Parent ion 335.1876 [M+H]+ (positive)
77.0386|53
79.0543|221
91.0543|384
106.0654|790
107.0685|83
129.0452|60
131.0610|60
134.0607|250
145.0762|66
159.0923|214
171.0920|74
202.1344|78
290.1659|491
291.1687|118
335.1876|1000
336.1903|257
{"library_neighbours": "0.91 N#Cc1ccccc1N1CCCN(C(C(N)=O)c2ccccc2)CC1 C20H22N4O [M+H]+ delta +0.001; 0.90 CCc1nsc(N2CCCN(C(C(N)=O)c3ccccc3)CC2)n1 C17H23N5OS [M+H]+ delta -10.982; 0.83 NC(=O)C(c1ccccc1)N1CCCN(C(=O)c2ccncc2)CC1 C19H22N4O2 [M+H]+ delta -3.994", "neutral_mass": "334.1794", "formula": "C20H22N4O", "diagnostic_ions": "91.0543 = benzyl/tropylium; 77.0386 = phenyl", "smiles": "N#Cc1ccc(N2CCCN(C(C(N)=O)c3ccccc3)CC2)cc1", "instrument": "Bruker timsTOF Pro 2", "collision_energy": "stepped 20/40/60 eV", "ccs": "182.8"}
